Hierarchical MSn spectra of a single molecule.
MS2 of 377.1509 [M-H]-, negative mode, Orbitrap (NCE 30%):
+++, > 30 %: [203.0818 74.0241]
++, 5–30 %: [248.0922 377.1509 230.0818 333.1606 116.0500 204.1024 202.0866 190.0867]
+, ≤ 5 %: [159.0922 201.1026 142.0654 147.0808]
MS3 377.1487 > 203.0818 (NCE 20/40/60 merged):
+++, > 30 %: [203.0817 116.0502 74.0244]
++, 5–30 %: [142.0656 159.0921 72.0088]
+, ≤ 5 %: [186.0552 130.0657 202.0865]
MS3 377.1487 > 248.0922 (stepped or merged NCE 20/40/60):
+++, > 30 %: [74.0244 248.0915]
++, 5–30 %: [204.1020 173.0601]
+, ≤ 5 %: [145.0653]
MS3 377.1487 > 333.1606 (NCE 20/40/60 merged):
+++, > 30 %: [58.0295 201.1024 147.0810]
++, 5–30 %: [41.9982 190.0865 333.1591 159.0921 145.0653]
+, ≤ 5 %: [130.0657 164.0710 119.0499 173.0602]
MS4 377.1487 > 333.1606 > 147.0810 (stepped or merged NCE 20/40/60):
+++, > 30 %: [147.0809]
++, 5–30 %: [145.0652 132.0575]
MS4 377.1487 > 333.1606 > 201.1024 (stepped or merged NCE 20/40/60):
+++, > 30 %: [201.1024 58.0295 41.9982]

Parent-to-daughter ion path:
C22H21N2O4- -(C11H10O2)-> C11H11N2O2-
C22H21N2O4- -(C9H7N)-> C13H14NO4-
C22H21N2O4- -(CO2)-> C21H21N2O2- -(C11H10N2O)-> C10H11O-
C22H21N2O4- -(CO2)-> C21H21N2O2- -(C9H8O)-> C12H13N2O-
1. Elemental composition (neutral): C22H22N2O4
2. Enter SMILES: O=C(CCc1ccc2c(c1)CCO2)NC(Cc1c[nH]c2ccccc12)C(=O)O
